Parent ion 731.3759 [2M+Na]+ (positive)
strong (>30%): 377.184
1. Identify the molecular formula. C21H26N2O3
2. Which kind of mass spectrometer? Bruker timsTOF Pro 2
3. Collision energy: 40 eV
4. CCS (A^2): 271.4
